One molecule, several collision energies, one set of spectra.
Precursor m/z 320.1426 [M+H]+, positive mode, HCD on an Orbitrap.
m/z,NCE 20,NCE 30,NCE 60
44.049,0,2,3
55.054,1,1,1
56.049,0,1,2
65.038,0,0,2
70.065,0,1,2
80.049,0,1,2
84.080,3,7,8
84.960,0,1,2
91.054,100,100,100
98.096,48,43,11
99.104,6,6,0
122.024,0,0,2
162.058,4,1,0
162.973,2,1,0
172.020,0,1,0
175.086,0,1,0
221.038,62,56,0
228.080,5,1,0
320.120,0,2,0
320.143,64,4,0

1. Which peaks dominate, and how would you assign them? 221.038 C10H9N2O2S+; 98.096 C6H12N+; 91.054 C7H7+
2. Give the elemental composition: C16H21N3O2S
3. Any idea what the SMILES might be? CC1CCCN(S(=O)(=O)c2cnn(Cc3ccccc3)c2)C1
